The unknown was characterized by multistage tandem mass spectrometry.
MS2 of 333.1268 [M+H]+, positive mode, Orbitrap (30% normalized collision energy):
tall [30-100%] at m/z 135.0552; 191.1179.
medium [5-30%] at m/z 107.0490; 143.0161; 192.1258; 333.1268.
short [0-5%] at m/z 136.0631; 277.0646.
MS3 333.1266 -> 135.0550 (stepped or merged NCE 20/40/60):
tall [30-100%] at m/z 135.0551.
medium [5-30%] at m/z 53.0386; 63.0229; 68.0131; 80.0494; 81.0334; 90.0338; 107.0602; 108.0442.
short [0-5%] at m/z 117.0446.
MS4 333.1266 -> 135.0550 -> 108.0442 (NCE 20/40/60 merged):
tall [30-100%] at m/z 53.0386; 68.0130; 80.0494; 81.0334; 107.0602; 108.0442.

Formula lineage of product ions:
C17H21N2O3S+ -(C10H14O2S)-> C7H7N2O+ -(CHN)-> C6H6NO+
{"formula": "C17H20N2O3S", "smiles": "CCCCOc1ccc(C=NNS(=O)(=O)c2ccccc2)cc1"}
